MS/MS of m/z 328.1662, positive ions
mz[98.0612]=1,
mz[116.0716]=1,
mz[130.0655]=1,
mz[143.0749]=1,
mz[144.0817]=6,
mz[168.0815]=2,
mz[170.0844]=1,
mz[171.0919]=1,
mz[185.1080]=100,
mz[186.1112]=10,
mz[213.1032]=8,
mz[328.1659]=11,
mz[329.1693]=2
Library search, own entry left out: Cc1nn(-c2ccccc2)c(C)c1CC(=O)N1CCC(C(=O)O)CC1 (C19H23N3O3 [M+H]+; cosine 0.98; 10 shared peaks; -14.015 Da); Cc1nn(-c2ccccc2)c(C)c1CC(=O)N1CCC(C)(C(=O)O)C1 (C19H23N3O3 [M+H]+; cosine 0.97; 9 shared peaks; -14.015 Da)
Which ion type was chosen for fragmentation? [M+H]+
Candidate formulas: C11H27ClN5O2P (-0.5 ppm), C18H21N3O3 (+1.9 ppm), C13H21F4N3O2 (+5.9 ppm), C18H24ClF2N (+7.3 ppm); 36 CHNOPSFCl formulas within 10 ppm
Elemental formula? C18H21N3O3
What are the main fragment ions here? 213.1032 C13H13N2O+, 185.1080 C12H13N2+
What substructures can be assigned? carboxylic acid; amide; benzene ring; pyrrolidine; pyrazole
Compound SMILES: Cc1nn(-c2ccccc2)c(C)c1CC(=O)N1CCC(C(=O)O)C1
Instrument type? Bruker timsTOF Pro 2
CE: 40 eV
CCS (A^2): 182.3
